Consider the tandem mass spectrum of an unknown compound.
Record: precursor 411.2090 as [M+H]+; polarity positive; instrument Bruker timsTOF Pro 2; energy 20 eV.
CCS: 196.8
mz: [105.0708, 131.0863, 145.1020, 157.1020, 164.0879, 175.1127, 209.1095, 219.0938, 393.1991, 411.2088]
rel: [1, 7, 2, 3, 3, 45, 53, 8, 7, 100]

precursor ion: C24H28FN2O3+
fragments: 393.1991 C24H26FN2O2+; 219.0938 C12H12FN2O+; 209.1095 C11H14FN2O+
neutral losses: H2O (water) to 393.1991
formula: C24H27FN2O3
name: N-[1-(2-fluorophenyl)-2-oxopiperidin-3-yl]-4-(2-methylphenyl)oxane-4-carboxamide
smiles: Cc1ccccc1C1(C(=O)NC2CCCN(c3ccccc3F)C2=O)CCOCC1
